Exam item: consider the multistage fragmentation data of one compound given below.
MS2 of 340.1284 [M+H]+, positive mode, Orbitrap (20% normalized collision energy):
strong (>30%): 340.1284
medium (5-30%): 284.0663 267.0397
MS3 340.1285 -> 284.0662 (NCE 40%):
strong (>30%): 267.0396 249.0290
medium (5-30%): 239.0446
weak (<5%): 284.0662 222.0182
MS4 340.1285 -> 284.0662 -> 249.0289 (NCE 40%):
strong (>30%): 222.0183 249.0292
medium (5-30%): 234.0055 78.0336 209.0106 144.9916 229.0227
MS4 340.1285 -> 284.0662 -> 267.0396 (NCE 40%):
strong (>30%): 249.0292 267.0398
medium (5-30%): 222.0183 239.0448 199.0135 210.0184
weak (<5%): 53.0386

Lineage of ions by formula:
C16H20F2N3OS+ -(C4H8)-> C12H12F2N3OS+ -(H5NO)-> C12H7F2N2S+
C16H20F2N3OS+ -(C4H8)-> C12H12F2N3OS+ -(H3N)-> C12H9F2N2OS+
formula: C16H19F2N3OS
smiles: O=C(NC(C)(C)C)C1CCN(c2nc3c(F)cc(F)cc3s2)C1
